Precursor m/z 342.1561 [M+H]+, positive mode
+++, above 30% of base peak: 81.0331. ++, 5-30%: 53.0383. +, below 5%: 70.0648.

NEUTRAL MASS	341.1488
CANDIDATE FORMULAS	C17H19N5O3 (+0.1 ppm), C9H20F5N5O3 (+0.6 ppm), C16H23NO7 (+4.0 ppm); 22 CHNOPSFCl formulas within 5 ppm
FORMULA	C17H19N5O3
FRAGMENTS	81.0331 C5H5O+, 53.0383 C4H5+
GROUPS	amide; tertiary amine; piperazine; furan; pyrazole
SMILES	Cn1ccc(-c2cc(C(=O)N3CCN(Cc4ccco4)CC3)no2)n1
INSTRUMENT	Orbitrap ID-X
COLLISION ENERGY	NCE 60
